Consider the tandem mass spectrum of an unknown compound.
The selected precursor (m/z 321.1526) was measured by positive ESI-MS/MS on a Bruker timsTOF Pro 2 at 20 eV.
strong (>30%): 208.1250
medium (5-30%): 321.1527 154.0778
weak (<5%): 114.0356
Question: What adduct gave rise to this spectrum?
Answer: [M+H]+
Question: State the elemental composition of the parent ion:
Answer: C16H19F2N4O+
Question: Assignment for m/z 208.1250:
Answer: C11H15FN3+
Question: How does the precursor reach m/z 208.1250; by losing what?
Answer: C5H4FNO
Question: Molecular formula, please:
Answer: C16H18F2N4O
Question: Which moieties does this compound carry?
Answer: pyridine, piperidine, pyrimidine, aryl fluoride
Question: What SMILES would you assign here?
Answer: CCc1ncnc(N2CCC(Oc3ncccc3F)CC2)c1F
